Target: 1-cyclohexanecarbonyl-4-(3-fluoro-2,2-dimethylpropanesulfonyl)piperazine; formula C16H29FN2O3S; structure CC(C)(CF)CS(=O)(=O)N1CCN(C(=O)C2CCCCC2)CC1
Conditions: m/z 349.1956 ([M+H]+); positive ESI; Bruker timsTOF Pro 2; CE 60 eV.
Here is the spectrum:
68.0500;45 C4H6N+, 83.0860;999 C6H11+, 85.0764;331 C4H9N2+, 86.0839;64 C4H10N2+
87.0917;170 C4H11N2+, 128.1081;68 C7H14NO+
CCS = 182.4
